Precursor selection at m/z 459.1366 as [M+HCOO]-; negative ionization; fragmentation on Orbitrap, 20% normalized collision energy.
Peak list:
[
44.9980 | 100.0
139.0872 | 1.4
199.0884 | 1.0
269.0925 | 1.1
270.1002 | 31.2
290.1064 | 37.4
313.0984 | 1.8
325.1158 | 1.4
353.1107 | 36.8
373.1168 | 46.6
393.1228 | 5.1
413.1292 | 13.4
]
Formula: C17H20F6N2O3
Neutral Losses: CH2O2 (formic acid from the adduct) to 413.1292
Class: Benzenoids > Benzene and substituted derivatives > Benzoic acids and derivatives
Smiles: O=C(NCC1CCCCN1)c1cc(OCC(F)(F)F)ccc1OCC(F)(F)F
Name: flecainide
